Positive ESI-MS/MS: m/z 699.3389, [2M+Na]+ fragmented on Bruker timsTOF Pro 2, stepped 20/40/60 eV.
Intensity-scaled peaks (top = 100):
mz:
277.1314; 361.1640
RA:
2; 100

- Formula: C19H22N4O2
- Putative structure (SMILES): Cc1nc(C2(NC(=O)CCc3c[nH]c4ccccc34)CCCC2)no1
